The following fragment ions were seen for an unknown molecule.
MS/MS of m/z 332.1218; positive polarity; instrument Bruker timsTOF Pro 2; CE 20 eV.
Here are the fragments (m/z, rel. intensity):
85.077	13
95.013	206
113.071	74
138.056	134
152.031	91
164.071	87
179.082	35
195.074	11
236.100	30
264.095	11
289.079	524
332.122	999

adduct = [M+H]+
formula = C17H15F2N3O2
smiles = N#Cc1cc(CN2CCN(C(=O)c3ccco3)CC2)c(F)cc1F
name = 2,4-difluoro-5-{[4-(furan-2-carbonyl)piperazin-1-yl]methyl}benzonitrile
